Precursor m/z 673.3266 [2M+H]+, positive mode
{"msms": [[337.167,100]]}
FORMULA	C19H20N4O2
INSTRUMENT	Bruker timsTOF Pro 2
COLLISION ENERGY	20 eV
CCS	246.8
